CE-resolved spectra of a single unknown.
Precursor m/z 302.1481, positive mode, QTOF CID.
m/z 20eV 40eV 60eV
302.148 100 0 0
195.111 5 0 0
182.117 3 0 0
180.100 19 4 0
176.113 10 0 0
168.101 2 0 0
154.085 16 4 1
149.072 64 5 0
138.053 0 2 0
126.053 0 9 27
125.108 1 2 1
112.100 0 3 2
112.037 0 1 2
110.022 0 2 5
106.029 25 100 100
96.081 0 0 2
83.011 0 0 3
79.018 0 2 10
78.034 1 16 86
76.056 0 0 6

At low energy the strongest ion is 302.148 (C14H19F3N3O+), but at high energy 106.029 (C6H4NO+) outgrows it.
1. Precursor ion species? [M+H]+
2. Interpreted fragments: 180.100 C8H13F3N+, 154.085 C6H11F3N+, 149.072 C8H9N2O+, 126.053 C4H7F3N+, 106.029 C6H4NO+, 79.018 C5H3O+, 78.034 C5H4N+
3. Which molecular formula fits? C14H18F3N3O
4. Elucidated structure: FC(F)(F)CN1CCN(Cc2ccc(C#N)o2)C(C)(C)C1
